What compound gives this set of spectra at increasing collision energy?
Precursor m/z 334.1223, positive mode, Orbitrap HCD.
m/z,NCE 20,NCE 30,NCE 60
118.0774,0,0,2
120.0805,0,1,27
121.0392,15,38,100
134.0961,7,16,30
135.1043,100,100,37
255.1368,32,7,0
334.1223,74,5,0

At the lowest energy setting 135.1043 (C9H13N+) is the base peak; at the highest, 121.0392 (C6H5N2O+) is.
How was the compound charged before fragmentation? [M+H]+. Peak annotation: 255.1368 C15H17N3O+; 135.1043 C9H13N+; 134.0961 C9H12N+; 121.0392 C6H5N2O+; 120.0805 C8H10N+. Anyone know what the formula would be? C16H19N3O3S. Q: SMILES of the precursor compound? c1cc(C)c(N(CC(=O)Nc2cccnc2)S(C)(=O)=O)cc1C.
